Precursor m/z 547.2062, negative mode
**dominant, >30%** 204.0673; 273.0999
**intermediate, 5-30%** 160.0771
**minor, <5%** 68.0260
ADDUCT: [2M-H]-
FORMULA: C13H14N4O3
PRECURSOR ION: C26H27N8O6-
NAME: 3-{[3-(1H-1,2,3-triazol-1-yl)propanamido]methyl}benzoic acid
SMILES: O=C(CCn1ccnn1)NCc1cccc(C(=O)O)c1
INSTRUMENT: Bruker timsTOF Pro 2
COLLISION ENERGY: stepped 20/40/60 eV
CCS: 227.1
